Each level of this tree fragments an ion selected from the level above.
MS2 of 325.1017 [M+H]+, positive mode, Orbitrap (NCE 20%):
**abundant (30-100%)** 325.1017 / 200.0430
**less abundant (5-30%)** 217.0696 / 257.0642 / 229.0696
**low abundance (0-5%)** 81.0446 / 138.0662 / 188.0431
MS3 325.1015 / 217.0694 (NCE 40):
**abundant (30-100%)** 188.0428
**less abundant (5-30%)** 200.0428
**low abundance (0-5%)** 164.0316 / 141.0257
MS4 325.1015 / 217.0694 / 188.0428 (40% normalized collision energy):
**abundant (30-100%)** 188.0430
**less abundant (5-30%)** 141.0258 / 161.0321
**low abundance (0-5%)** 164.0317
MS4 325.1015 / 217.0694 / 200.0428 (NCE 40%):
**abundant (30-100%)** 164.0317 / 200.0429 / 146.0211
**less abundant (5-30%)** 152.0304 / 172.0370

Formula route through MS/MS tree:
C13H12F3N6O+, minus C5H4N2O gives C8H8F3N4+, minus CH3N gives C7H5F3N3+
C13H12F3N6O+, minus C5H4N2O gives C8H8F3N4+, minus H3N gives C8H5F3N3+
FORMULA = C13H11F3N6O
SMILES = O=C(Cn1ccnc1)NCc1nnc2cc(C(F)(F)F)ccn12
